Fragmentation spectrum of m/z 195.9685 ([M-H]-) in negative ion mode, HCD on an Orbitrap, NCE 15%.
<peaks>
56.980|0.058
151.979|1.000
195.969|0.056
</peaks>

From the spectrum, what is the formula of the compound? C5H2F3NO2S
Best-matching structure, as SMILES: O=C(O)c1csc(C(F)(F)F)n1
